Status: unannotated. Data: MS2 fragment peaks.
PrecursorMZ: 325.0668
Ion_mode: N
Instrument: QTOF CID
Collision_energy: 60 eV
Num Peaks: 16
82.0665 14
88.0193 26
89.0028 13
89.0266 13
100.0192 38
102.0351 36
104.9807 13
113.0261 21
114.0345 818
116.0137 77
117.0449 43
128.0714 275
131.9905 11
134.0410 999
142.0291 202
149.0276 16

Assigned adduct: [M-H]-. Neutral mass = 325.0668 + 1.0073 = 326.0741 Da.
Taking C14H15FN2O4S from the 83 candidates at 10 ppm (+1.3 ppm error, RDBE 8).
Fragment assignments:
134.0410 C8H5FN-, loss of C6H9NO4S
128.0714 C6H10NO2-, loss of C8H4FNO2S
114.0345 C8H4N-, loss of C6H10FNO4S
102.0351 C7H4N-, loss of C7H10FNO4S
100.0192 C7H2N-, loss of C7H12FNO4S
Taken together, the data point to (2S)-1-[(5-cyano-2-fluorophenyl)methanesulfonyl]-2-methylpyrrolidine-2-carboxylic acid (C14H15FN2O4S; CC1(C(=O)O)CCCN1S(=O)(=O)Cc1cc(C#N)ccc1F).
